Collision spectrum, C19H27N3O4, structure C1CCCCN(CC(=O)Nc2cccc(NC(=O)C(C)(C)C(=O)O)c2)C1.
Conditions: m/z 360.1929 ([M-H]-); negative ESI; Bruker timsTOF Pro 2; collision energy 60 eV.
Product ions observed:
mz <- c(246.161, 155.118, 107.061, 106.054, 66.035)
h <- c(11, 4, 100, 7, 2)
Collision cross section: 199.8
